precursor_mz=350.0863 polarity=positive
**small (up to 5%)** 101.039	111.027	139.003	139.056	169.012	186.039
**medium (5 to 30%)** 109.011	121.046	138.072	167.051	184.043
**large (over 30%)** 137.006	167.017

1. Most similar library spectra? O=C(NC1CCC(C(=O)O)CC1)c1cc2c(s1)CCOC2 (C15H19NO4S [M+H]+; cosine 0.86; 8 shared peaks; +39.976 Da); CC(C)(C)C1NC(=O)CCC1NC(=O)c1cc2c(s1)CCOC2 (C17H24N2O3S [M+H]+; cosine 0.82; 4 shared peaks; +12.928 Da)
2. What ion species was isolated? [M+H]+
3. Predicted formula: C17H16FNO4S
4. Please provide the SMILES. CC(NC(=O)c1cc2c(s1)CCOC2)(C(=O)O)c1ccc(F)cc1
5. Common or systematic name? 2-(4-fluorophenyl)-2-({4H,6H,7H-thieno[3,2-c]pyran-2-yl}formamido)propanoic acid
6. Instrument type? Bruker timsTOF Pro 2
7. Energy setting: stepped 20/40/60 eV
8. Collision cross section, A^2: 179.9
